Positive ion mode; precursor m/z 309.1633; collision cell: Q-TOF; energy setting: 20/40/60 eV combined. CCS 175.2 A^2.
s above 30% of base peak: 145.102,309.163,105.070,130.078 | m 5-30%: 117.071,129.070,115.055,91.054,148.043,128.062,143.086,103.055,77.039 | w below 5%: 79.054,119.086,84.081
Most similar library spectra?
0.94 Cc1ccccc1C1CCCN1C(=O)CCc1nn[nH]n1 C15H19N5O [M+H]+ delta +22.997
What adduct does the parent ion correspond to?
[M+H]+
Candidate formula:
C16H24N2O2S
Functional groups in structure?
secondary amine, sulfonamide, benzene ring
Resolved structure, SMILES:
Cc1ccc(C(NCCN2CCCS2(=O)=O)C2CC2)cc1
